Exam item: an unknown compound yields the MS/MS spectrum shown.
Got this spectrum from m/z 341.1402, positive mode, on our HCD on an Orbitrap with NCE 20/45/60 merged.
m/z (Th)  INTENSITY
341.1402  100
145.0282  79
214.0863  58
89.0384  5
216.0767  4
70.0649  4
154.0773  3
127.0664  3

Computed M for [M+H]+: 341.1402 - 1.0073 = 340.1329
31 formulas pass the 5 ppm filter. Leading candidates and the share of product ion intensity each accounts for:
C18H17FN4O2 -1.9 ppm, 100%
C13H20N6O3S +3.4 ppm, 98%
C11H17FN10S -3.9 ppm, 100%
Candidates C18H17FN4O2 and C11H17FN10S share identical fragment coverage; final call C18H17FN4O2 (-1.9 ppm, RDBE 12).
My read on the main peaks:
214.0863 C13H12NO2+, loss of C5H6FN3
145.0282 C9H5O2+, loss of C9H13FN4
89.0384 C7H5+, loss of C11H13FN4O2
70.0649 C4H8N+, loss of C14H10FN3O2
Here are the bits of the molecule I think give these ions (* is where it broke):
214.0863 *CCN(CC*)C(=O)c1cc2ccccc2o1
145.0282 *C(=O)c1cc2ccccc2o1
The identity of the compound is Cc1ncnc(N2CCN(C(=O)c3cc4ccccc4o3)CC2)c1F, formula C18H17FN4O2.
